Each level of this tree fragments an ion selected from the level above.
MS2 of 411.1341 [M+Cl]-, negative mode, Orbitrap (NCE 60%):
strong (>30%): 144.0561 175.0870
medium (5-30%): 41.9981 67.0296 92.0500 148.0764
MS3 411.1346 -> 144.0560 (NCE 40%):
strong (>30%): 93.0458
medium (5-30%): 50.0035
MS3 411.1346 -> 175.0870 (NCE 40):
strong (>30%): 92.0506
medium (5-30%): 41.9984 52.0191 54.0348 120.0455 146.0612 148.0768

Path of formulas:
C20H20ClN6O2- -(C12H14ClN3O2)-> C8H6N3-
C20H20ClN6O2- -(C10H9ClN4O)-> C10H11N2O-
Formula: C20H20N6O2
Smiles: O=C(NCc1cccnc1-n1ccnc1)Nc1cccc(C(=O)NC2CC2)c1
